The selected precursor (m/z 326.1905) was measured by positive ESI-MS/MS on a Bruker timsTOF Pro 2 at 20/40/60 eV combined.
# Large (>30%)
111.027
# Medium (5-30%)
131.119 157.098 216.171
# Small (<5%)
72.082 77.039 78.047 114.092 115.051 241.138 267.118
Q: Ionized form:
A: [M+H]+
Q: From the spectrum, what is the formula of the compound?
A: C16H27N3O2S
Q: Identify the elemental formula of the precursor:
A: C16H28N3O2S+
Q: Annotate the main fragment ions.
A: 216.171 C10H22N3O2+, 157.098 C7H13N2O2+, 131.119 C6H15N2O+, 111.027 C6H7S+
Q: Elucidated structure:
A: Cc1ccc(CN(C(=O)NCCC(=O)NC(C)C)C(C)C)s1
